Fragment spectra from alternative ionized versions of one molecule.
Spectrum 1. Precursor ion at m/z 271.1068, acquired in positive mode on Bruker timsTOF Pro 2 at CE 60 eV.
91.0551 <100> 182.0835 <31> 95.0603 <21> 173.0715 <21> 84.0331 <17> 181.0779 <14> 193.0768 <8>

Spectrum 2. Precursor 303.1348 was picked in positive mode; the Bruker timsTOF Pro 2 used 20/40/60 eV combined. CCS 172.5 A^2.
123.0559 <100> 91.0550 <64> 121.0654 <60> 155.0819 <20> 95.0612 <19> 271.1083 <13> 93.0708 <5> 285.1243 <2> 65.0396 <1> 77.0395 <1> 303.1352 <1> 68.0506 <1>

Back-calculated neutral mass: 302.1257 from 271.1068 as [M+H-CH3OH]+; 302.1275 from 303.1348 as [M+H]+.
Formula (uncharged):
C16H18N2O4
What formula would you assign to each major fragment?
from the [M+H-CH3OH]+ precursor, 193.0768 C13H9N2+; 181.0779 C12H9N2+; 95.0603 C5H7N2+; 91.0551 C7H7+
Annotated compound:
methyl 3-[2-(2-methoxyphenyl)acetamido]-5-methyl-1H-pyrrole-2-carboxylate
What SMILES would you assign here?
c1ccc(CC(=O)Nc2cc(C)[nH]c2C(=O)OC)c(OC)c1
